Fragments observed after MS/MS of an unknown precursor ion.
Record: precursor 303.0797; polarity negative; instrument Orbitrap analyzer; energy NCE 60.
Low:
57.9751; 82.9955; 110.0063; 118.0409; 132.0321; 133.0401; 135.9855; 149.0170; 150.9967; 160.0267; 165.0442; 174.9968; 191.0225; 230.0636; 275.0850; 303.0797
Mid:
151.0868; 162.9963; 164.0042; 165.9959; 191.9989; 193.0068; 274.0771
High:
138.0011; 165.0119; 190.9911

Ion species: [M-H]-
Give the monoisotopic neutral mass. 304.0882
What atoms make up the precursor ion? C15H15N2O3S-
Which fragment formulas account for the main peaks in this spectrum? 190.9911 C8H3N2O2S-, 165.0119 C7H5N2OS-, 138.0011 C6H4NOS-
Assign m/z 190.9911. C8H3N2O2S-
Neutral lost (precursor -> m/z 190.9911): C7H12O
Neutral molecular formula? C15H16N2O3S
Count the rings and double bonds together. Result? 9
Substructure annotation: amide, benzene ring, thiazole
Candidate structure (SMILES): O=C(Nc1nc2cc3c(cc2s1)OCO3)C1CCCCC1
